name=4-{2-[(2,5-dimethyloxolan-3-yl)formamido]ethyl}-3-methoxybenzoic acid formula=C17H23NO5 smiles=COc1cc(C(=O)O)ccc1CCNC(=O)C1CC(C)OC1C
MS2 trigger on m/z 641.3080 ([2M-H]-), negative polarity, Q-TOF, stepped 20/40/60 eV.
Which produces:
232.135  2,
276.162  13,
320.151  100
CCS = 247.9
